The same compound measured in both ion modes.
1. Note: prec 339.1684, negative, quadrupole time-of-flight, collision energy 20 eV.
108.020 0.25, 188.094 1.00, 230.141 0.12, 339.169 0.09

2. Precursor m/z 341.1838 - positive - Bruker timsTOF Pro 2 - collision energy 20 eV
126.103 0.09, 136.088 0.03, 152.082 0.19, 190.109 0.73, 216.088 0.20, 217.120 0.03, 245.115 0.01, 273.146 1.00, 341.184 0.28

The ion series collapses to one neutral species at 340.1757 from 339.1684 as [M-H]-; 340.1765 from 341.1838 as [M+H]+.
1. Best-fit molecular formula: C16H20N8O
2. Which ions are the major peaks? from the [M-H]- precursor, 188.094 C9H10N5-, 108.020 C4H2N3O-
3. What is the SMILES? Cc1cc(C)nc(-n2nccc2NC(=O)NCCCn2ccnc2)n1
4. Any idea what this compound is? 3-[1-(4,6-dimethylpyrimidin-2-yl)-1H-pyrazol-5-yl]-1-[3-(1H-imidazol-1-yl)propyl]urea
